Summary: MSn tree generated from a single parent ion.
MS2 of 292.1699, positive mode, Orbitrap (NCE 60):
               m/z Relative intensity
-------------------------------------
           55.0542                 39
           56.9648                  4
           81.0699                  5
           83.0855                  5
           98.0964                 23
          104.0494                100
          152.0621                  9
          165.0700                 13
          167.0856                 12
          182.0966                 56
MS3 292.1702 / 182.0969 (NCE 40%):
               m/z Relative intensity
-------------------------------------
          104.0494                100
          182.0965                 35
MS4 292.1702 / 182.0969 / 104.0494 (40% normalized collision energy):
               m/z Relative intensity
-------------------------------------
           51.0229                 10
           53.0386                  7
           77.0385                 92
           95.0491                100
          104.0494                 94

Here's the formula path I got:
C20H22NO+, minus C7H10O gives C13H12N+, minus C6H6 gives C7H6N+
Ion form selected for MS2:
[M+H-H2O]+
Write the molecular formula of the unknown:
C20H23NO2
Elucidated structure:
O=C(NC1CCCCC1)C(O)(c1ccccc1)c1ccccc1
What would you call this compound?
Benzenamine, N-cyclohexyl-alpha-hydroxy-alpha-phenyl-
